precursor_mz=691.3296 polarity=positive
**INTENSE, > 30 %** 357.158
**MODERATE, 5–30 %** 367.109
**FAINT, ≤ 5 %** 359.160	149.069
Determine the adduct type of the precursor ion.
[2M+Na]+
Identify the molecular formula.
C18H23FN2O3
Fragment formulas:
357.158 C18H23FN2NaO3+
Sum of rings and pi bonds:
8
SMILES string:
O=C(NCCC1CCCCO1)C1CCN(c2ccc(F)cc2)C1=O
Which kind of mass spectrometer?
Bruker timsTOF Pro 2
Energy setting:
60 eV
Collision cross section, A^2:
266.9
